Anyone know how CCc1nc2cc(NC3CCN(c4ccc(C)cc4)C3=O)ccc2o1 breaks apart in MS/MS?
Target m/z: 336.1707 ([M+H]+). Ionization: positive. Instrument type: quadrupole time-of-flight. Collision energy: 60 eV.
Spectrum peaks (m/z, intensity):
91.055 580 C7H7+
107.037 414
118.066 383 C8H8N+
120.082 969 C8H10N+
161.072 999 C9H9N2O+
162.079 974 C9H10N2O+
174.088 579
CCS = 192.1
